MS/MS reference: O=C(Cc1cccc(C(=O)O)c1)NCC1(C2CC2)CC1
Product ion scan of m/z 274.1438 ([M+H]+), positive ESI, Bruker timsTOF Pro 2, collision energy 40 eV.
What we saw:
{135.0448,100; 112.1128,34; 95.0862,24; 162.0554,8; 93.0705,6; 79.0549,4; 91.0548,4; 77.0394,3}
